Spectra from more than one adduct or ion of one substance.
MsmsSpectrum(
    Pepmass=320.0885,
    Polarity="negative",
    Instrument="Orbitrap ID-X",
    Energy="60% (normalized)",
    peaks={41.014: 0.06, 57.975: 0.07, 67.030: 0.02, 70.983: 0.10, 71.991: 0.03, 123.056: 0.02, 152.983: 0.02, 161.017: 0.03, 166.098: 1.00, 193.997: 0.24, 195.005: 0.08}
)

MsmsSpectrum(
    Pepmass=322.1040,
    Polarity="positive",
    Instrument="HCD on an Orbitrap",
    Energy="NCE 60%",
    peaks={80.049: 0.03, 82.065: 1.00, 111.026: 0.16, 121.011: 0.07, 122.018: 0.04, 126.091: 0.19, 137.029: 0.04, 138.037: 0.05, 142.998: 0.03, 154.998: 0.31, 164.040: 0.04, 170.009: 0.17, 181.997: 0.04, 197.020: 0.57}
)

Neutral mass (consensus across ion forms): 321.0958 from 320.0885 as [M-H]-; 321.0967 from 322.1040 as [M+H]+
Q: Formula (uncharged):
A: C15H19N3OS2
Q: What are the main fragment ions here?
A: from the [M-H]- precursor, 195.005 C8H7N2S2-, 193.997 C8H6N2S2-, 161.017 C8H5N2S-
Q: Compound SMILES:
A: Cc1ccc(-c2csc(NC(=O)CCC3CCNC3)n2)s1
